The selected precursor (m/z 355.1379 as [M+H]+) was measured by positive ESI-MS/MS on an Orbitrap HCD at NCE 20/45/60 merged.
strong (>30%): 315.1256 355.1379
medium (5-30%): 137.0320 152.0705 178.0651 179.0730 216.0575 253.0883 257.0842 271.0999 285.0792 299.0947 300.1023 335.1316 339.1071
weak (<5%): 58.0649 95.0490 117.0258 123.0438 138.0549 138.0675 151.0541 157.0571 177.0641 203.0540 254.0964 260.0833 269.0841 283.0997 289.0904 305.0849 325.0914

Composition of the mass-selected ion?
C16H18F3N4O2+
Fragment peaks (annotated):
339.1071 C15H14F3N4O2+; 315.1256 C16H16FN4O2+; 300.1023 C15H13FN4O2+; 299.0947 C15H12FN4O2+; 285.0792 C14H10FN4O2+
Loss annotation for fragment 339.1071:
CH4
Q: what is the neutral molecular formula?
C16H17F3N4O2
Inferred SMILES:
COc1ccc(Nc2ncc(C(F)(F)F)c(NC3CC3)n2)cc1OC
